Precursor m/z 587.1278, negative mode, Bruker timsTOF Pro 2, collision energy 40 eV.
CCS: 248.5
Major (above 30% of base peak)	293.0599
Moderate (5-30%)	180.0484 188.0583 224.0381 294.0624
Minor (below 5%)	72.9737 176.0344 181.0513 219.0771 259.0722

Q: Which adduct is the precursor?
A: [2M-H]-
Q: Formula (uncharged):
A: C13H14N2O4S
Q: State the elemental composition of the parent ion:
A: C26H27N4O8S2-
Q: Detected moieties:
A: carboxylic acid, amide, lactam, thioether, benzene ring
Q: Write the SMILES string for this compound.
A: O=C(CN1CSCC1=O)NCc1cccc(C(=O)O)c1
Q: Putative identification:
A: 3-{[2-(4-oxo-1,3-thiazolidin-3-yl)acetamido]methyl}benzoic acid
